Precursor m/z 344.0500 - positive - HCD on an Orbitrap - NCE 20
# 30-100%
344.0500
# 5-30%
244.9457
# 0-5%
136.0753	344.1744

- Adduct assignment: [M+H]+
- Formula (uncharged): C14H18INO
- Parent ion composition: C14H19INO+
- Top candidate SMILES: c1(C(=O)N2CCCCCC2)ccc(C)c(I)c1
